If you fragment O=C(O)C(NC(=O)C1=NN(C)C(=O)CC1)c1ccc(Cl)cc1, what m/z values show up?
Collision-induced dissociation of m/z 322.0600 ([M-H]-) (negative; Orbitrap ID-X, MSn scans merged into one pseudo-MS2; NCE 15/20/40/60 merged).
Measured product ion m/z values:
278.0704 129
193.0174 44
139.0510 394
111.0562 163
82.0297 999
54.0348 54
52.0191 112
41.9983 52
